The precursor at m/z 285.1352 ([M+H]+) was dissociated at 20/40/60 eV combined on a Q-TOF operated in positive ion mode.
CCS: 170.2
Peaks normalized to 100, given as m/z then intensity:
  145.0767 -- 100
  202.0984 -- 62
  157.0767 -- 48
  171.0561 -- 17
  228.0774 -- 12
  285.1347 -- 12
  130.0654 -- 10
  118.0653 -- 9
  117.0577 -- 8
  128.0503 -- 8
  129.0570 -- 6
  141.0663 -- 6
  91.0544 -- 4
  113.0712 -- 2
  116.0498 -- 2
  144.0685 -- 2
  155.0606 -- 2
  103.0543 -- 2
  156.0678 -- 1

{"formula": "C15H16N4O2", "precursor_ion": "C15H17N4O2+", "fragments": "228.0774 C12H10N3O2+, 202.0984 C11H12N3O+, 171.0561 C10H7N2O+, 157.0767 C10H9N2+, 145.0767 C9H9N2+", "smiles": "O=C(CNC(=O)NC1CC1)Nc1cnc2ccccc2c1"}
